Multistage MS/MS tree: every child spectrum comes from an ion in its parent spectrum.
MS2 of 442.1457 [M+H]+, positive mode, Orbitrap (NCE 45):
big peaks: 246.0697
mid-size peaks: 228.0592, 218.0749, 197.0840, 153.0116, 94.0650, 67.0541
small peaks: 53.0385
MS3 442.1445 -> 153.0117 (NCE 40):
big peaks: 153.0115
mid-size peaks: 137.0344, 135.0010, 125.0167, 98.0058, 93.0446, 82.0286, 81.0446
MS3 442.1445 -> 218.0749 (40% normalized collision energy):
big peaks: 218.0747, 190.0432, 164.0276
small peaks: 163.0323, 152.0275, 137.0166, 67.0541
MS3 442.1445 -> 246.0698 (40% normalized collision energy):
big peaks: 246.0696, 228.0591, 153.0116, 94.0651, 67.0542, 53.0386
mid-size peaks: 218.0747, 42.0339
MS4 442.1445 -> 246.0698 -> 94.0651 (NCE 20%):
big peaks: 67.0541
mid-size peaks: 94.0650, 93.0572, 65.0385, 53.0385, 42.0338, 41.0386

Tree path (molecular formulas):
C22H25ClN5OS+ -(C11H13ClN2O)-> C11H12N3S+
C22H25ClN5OS+ -(C10H13ClN2)-> C12H12N3OS+ -(C6H4N2OS)-> C6H8N+
Q: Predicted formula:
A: C22H24ClN5OS
Q: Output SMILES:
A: O=C(C1CCCN(c2nc3cccnc3s2)C1)N1CCN(c2cccc(Cl)c2)CC1
Q: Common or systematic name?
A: 1-(3-CHLOROPHENYL)-4-(1-{[1,3]THIAZOLO[5,4-B]PYRIDIN-2-YL}PIPERIDINE-3-CARBONYL)PIPERAZINE
